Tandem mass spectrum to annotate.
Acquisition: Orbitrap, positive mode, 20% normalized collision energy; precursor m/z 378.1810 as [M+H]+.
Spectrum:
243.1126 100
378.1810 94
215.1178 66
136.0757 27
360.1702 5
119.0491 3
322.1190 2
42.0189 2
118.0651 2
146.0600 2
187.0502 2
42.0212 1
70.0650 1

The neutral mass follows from [M+H]+ as 378.1810 - 1.0073 = 377.1737 Da.
Mass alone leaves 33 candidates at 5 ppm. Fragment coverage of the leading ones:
C22H23N3O3 -0.6 ppm, 99%
C17H24ClN7O +1.7 ppm, 98%
C16H24N7O2P +2.2 ppm, 98%
Equal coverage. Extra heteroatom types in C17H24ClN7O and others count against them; C22H23N3O3 stands (-0.6 ppm, RDBE 13).
MS2 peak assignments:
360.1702 C22H22N3O2+, loss of water (H2O)
243.1126 C14H15N2O2+, loss of C8H9NO
215.1178 C13H15N2O+, loss of C9H9NO2
136.0757 C8H10NO+, loss of C14H14N2O2
119.0491 C8H7O+, loss of C14H17N3O2
Fragment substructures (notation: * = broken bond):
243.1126 *C(=O)Cc1nn(CC(C)C)c(=O)c2ccccc12
215.1178 *Cc1nn(CC(C)C)c(=O)c2ccccc12
136.0757 *NCC(=O)c1ccccc1
119.0491 *CC(=O)c1ccccc1
The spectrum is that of EiM08-38448, C22H23N3O3, SMILES C(=O)(Cc1nn(CC(C)C)c(=O)c2ccccc12)NCC(=O)c1ccccc1.
